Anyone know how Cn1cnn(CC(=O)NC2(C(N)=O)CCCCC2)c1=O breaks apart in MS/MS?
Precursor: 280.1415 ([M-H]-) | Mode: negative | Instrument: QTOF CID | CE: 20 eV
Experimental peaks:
<141.103, 3.6> C7H13N2O-
<169.099, 2.5> C8H13N2O2-
<179.083, 10.9>
<181.098, 6.9> C9H13N2O2-
<196.110, 100.0>
<206.094, 2.3> C10H12N3O2-
<224.104, 22.3>
<280.141, 5.9> C12H18N5O3-
CCS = 163.4
